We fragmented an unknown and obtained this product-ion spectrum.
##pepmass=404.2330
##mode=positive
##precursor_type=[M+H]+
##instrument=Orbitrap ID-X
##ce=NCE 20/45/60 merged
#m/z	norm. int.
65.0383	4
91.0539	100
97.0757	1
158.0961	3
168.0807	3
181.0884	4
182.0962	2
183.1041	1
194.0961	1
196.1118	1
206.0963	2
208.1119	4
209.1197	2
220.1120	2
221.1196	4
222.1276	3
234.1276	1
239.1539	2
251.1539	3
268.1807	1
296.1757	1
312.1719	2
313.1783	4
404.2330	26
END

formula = C25H29N3O2
class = Quinolines and derivatives / Indoloquinolines
name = metergoline
smiles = CN1CC(CNC(=O)OCc2ccccc2)CC2c3cccc4c3c(cn4C)CC21
